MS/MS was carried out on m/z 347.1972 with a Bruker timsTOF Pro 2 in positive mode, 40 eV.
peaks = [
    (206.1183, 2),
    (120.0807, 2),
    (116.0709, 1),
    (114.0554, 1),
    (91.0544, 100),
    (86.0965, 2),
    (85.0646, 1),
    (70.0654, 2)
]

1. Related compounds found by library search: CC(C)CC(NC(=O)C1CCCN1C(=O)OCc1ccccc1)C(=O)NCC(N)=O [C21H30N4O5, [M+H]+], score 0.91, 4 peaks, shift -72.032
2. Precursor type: [M+H]+
3. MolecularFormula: C19H26N2O4
4. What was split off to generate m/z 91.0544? C12H20N2O4
5. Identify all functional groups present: ester, amide, benzene ring, pyrrolidine
6. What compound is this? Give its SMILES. CCC(C)C(=O)NCC(=O)N1CCCC1C(=O)OCc1ccccc1
7. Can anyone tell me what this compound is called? benzyl 1-[2-(2-methylbutanamido)acetyl]pyrrolidine-2-carboxylate
